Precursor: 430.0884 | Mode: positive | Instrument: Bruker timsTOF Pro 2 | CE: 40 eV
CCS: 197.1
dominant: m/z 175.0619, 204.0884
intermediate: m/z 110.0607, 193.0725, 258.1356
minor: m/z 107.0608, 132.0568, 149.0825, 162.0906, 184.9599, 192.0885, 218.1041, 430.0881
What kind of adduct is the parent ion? [M+H]+. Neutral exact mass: 429.0800. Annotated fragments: 258.1356 C13H16N5O+, 204.0884 C9H10N5O+, 192.0885 C8H10N5O+, 175.0619 C8H7N4O+, 149.0825 C7H9N4+, 110.0607 C6H8NO+. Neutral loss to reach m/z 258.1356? C6H5BrO. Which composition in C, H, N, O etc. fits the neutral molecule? C19H20BrN5O2. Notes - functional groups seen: amide, benzene ring, piperidine, pyrimidine, aryl bromide. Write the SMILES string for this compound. c1c(Br)cccc1OC1CCN(C(=O)c2nc3nc(C)cc(C)n3n2)CC1.
